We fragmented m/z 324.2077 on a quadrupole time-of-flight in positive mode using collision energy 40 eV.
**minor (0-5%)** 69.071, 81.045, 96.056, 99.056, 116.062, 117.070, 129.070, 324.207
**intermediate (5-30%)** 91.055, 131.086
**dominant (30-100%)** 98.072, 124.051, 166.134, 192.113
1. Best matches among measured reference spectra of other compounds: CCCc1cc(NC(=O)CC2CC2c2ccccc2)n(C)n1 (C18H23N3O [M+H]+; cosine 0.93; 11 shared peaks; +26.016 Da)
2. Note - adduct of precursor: [M+H]+
3. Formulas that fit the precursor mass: C20H25N3O (+2.0 ppm), C18H30NO2P (-3.1 ppm), C15H25F4N3 (+6.1 ppm), C14H30ClN3O3 (+8.8 ppm); 16 CHNOPSFCl formulas within 10 ppm
4. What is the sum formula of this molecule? C20H25N3O
5. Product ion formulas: 192.113 C10H14N3O+, 166.134 C9H16N3+, 131.086 C10H11+, 124.051 C5H6N3O+, 98.072 C4H8N3+
6. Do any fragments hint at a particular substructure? 91.055 = benzyl/tropylium
7. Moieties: amide; benzene ring; pyrazole
8. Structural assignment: c1ccccc1C1CC1CC(=O)Nc1cc(C2CCCC2)nn1C
